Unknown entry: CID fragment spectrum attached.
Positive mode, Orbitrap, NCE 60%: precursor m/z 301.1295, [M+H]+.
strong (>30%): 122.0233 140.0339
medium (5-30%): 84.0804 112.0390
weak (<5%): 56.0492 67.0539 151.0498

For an [M+H]+ ion, the uncharged species has mass 301.1295 - 1.0073 = 300.1222 Da.
Filtering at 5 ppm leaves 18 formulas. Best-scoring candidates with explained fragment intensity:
C15H16N4O3 -0.1 ppm, 100%
C10H17ClN8O +2.8 ppm, 100%
C9H22Cl2N6O -3.3 ppm, 98%
C12H17FN4O4 -3.9 ppm, 100%
Candidate C15H16N4O3 preferred (-0.1 ppm, RDBE 10); candidates such as C10H17ClN8O achieve the same coverage only with more heteroatom kinds.
Top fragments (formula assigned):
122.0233 C6H4NO2+, loss of C9H13N3O
84.0804 C5H10N+, loss of C10H7N3O3; tetrahydropyridinium (piperidine type)
67.0539 C5H7+, loss of C10H10N4O3
Bond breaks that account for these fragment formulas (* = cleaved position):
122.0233 *C(=O)c1ccc[nH]c1=O
84.0804 *C1CCN(*)CC1
It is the C15H16N4O3 compound drawn as O=C(c1ccc[nH]c1=O)N1CCC(Oc2cnccn2)CC1.
